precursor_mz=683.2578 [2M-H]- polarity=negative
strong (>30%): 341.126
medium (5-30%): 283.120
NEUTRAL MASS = 342.1328
FORMULA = C17H18N4O4
FRAGMENTS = 341.126 C17H17N4O4-, 283.120 C15H15N4O2-
SMILES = O=C(O)COc1ccc(C(=O)Nc2cncnc2N2CCCC2)cc1
INSTRUMENT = Bruker timsTOF Pro 2
COLLISION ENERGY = 20 eV
CCS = 246.9
